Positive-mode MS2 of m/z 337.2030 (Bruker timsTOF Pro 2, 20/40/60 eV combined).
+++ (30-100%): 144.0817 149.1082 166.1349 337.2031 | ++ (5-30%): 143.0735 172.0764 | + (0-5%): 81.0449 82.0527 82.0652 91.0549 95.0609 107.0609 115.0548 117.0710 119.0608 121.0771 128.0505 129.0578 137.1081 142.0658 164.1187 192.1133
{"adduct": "[M+H]+", "formula": "C20H24N4O", "groups": "amide, benzene ring, indole, piperidine, imidazole", "smiles": "c12cccc(C)c1[nH]cc2CC(=O)N1CCC(Cc2ncc[nH]2)CC1", "name": "1-{4-[(1H-imidazol-2-yl)methyl]piperidin-1-yl}-2-(7-methyl-1H-indol-3-yl)ethan-1-one"}
